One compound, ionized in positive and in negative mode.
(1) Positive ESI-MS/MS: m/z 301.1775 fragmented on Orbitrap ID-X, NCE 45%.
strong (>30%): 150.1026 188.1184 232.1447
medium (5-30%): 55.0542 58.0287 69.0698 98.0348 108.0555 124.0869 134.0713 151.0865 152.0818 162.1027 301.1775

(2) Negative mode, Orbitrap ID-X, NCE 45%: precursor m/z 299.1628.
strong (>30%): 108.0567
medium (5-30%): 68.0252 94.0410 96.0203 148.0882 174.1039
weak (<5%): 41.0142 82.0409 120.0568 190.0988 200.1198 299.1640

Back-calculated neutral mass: 300.1702 from 301.1775 as [M+H]+, 300.1701 from 299.1628 as [M-H]-.
Question: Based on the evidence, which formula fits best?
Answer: C15H20N6O
Question: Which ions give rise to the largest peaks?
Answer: from the [M-H]- precursor, 174.1039 C10H12N3-, 148.0882 C8H10N3-, 108.0567 C5H6N3-, 94.0410 C4H4N3-, 68.0252 C2H2N3-
Question: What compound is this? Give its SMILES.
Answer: Cc1cc(NCC2CCC(c3ncn[nH]3)O2)nc(C2CC2)n1
